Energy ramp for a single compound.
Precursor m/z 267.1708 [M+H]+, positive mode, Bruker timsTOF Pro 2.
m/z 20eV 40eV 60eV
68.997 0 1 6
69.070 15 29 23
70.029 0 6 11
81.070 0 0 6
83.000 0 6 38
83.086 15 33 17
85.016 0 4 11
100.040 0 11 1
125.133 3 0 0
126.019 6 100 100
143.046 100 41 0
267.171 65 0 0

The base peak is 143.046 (C5H7N2O3+) when the collision energy is low and 126.019 (C5H4NO3+) when it is high.
- Assign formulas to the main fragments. 143.046 C5H7N2O3+, 126.019 C5H4NO3+, 100.040 C4H6NO2+, 85.016 C3H3NO2+, 83.086 C6H11+, 83.000 C3HNO2+, 70.029 C3H4NO+, 69.070 C5H9+
- Based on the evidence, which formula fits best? C14H22N2O3
- Elucidated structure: COc1cc(C(=O)NCC2(C)CCCCCC2)on1
